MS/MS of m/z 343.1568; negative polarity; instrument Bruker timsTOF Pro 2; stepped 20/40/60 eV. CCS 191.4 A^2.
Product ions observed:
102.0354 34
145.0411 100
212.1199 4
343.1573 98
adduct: [M-H]-
formula: C21H20N4O
fragments: 212.1199 C13H14N3-; 145.0411 C8H5N2O-; 102.0354 C7H4N-
rdbe: 14
smiles: Cc1nn(Cc2ccccc2)c(C)c1CNC(=O)c1cccc(C#N)c1
